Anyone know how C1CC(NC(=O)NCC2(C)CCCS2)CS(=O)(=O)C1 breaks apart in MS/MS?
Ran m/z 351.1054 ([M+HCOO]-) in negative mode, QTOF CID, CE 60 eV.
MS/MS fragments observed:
63.9630 / 37.5 O2S-; 78.9854 / 38.7 CH3O2S-; 93.0022 / 100.0 C2H5O2S-; 93.0050 / 63.0; 130.0714 / 23.9 C6H12NS-; 131.0166 / 12.8 C5H7O2S-; 250.0379 / 2.4
CCS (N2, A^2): 184.6
